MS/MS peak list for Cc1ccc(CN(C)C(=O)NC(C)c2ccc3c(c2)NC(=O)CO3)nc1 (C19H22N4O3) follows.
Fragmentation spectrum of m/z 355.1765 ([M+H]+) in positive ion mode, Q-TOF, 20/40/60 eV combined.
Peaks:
137.1080 | 100
106.0655 | 61
176.0710 | 43
148.0759 | 7
77.0386 | 7
91.0545 | 6
79.0543 | 6
119.0497 | 6
120.0811 | 3
180.1133 | 3
94.0654 | 3
